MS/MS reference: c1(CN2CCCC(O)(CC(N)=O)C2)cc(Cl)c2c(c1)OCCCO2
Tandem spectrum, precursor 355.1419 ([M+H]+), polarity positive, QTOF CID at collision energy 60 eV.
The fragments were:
tall (above 30% of base peak): [157.006 [C7H6ClO2+]	169.006 [C8H6ClO2+]]
medium (5-30%): [77.040 [C6H5+]	105.071 [C8H9+]	111.000 [C6H4Cl+]	113.016 [C6H6Cl+]	138.995 [C7H4ClO+]	197.037 [C10H10ClO2+]]
short (below 5%): [75.024 [C6H3+]	115.055 [C9H7+]	116.063 [C9H8+]	133.066 [C9H9O+]	141.011 [C7H6ClO+]]
Ion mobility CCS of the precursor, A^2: 184.8
